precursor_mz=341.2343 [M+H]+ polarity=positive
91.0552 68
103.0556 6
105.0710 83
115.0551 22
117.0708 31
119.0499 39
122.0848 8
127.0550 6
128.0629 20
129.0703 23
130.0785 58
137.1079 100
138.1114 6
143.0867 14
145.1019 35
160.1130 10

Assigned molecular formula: C20H28N4O. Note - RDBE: 9. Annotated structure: Cc1ccccc1C1CCCN1C(=O)NCCc1c(C)nn(C)c1C. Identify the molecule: 2-(2-methylphenyl)-N-[2-(1,3,5-trimethyl-1H-pyrazol-4-yl)ethyl]pyrrolidine-1-carboxamide. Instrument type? Bruker timsTOF Pro 2. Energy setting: 60 eV. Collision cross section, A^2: 171.7.
